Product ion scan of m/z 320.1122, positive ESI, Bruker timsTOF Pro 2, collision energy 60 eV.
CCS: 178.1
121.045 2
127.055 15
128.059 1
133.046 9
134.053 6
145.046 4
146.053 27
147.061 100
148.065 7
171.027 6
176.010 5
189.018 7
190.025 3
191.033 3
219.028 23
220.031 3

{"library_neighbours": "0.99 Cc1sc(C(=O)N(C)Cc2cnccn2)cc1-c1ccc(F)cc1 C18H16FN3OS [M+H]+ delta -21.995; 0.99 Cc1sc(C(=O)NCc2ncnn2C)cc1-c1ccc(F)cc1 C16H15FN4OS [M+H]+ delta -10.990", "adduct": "[M+H]+", "formula": "C17H18FNO2S", "fragments": "219.028 C12H8FOS+; 189.018 C11H6FS+", "smiles": "Cc1sc(C(=O)N2CCC(C)(O)C2)cc1-c1ccc(F)cc1"}
